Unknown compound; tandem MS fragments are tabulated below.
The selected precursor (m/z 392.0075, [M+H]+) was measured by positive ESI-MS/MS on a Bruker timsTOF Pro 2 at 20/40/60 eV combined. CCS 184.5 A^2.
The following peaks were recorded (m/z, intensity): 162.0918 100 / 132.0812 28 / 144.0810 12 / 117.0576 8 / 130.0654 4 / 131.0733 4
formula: C16H14BrN3O2S
rdbe: 11
groups: alcohol; aniline nitrogen; benzene ring; thiophene; aryl bromide
smiles: OCC1CN(Cc2nnc(-c3ccc(Br)s3)o2)c2ccccc21
